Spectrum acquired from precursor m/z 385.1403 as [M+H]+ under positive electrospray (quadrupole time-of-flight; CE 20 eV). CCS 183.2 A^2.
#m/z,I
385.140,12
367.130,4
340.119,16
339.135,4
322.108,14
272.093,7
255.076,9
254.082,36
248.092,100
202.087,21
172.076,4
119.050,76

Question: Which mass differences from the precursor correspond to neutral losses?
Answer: CH3NO (formamide (or NH3 + CO)) to 340.119
Question: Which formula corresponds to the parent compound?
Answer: C20H20N2O6
Question: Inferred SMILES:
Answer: c1ccc(COc2ccccc2C(N)=O)cc1C(=O)N1CCOCC1C(=O)O
Question: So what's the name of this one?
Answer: 4-{3-[(2-carbamoylphenoxy)methyl]benzoyl}morpholine-3-carboxylic acid
